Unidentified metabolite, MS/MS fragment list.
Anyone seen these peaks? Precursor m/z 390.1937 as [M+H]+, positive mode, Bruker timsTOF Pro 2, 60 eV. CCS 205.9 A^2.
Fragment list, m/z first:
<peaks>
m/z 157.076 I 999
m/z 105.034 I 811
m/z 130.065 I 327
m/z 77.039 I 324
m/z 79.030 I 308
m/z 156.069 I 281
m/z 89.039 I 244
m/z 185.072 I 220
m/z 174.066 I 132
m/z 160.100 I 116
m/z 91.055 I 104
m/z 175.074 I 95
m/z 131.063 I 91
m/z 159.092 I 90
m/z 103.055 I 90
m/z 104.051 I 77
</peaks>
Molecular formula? C22H23N5O2
Translate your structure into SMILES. NC(=O)c1ccc(N2CCCC2)c(NC(=O)c2ccc(Cn3cccn3)cc2)c1
